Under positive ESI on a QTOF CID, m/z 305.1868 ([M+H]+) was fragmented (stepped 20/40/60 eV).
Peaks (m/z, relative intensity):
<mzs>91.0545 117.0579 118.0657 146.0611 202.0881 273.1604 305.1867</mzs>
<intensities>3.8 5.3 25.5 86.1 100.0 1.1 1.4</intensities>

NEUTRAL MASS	304.1787
FORMULA	C17H24N2O3
RDBE	7
SMILES	CCC(=O)N1CCc2cc(C(=O)NC(CC)COC)ccc21
NAME	N-(1-methoxybutan-2-yl)-1-propanoyl-2,3-dihydro-1H-indole-5-carboxamide
